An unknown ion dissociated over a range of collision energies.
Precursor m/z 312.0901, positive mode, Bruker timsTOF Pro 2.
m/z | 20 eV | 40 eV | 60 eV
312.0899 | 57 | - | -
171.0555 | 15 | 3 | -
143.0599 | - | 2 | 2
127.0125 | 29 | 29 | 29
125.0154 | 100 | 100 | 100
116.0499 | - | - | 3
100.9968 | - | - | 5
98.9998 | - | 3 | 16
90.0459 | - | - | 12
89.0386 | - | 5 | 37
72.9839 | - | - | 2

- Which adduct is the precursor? [M+H]+
- Fragmentation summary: 171.0555 C10H7N2O+, 125.0154 C7H6Cl+, 90.0459 C7H6+, 89.0386 C7H5+
- Best-fit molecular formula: C17H14ClN3O
- Proposed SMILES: O=C(NCc1ccc(Cl)cc1)c1cccc(-n2cccn2)c1
